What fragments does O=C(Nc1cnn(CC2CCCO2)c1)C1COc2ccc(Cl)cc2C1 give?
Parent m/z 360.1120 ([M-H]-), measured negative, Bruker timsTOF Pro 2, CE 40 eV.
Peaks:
145.0288 24 C9H5O2-
153.0113 456 C8H6ClO-
167.0268 999 C9H8ClO-
181.0063 751 C9H6ClO2-
Ion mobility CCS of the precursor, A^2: 194.0
